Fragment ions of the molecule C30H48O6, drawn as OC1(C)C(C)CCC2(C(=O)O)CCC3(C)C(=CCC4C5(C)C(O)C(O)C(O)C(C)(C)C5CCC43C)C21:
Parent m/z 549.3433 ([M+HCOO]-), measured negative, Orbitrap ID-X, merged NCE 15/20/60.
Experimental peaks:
strong (>30%): 421.309 [C29H41O2-] 503.336 [C30H47O6-]
medium (5-30%): 439.320 [C29H43O3-] 485.325 [C30H45O5-]
weak (<5%): 71.050 [C4H7O-] 393.314 [C28H41O-] 419.293 [C29H39O2-] 443.314 [C28H43O4-]
